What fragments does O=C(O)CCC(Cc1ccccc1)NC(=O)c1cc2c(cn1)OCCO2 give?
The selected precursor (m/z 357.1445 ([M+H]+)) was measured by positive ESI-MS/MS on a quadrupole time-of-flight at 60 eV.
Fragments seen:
163.051	29	C8H7N2O2+
154.050	60
136.040	999	C7H6NO2+
117.071	135	C9H9+
115.055	83	C9H7+
91.055	90	C7H7+
